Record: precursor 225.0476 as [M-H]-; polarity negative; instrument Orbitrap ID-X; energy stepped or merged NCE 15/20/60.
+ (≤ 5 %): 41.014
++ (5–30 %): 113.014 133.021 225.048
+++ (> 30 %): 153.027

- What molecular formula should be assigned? C10H8F2N2O2
- Key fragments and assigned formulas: 153.027 C7H3F2N2-; 133.021 C7H2FN2-; 113.014 C7HN2-
- Molecule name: 3-(5,6-difluoro-1H-1,3-benzodiazol-1-yl)propanoic acid
- SMILES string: O=C(O)CCn1cnc2cc(F)c(F)cc21
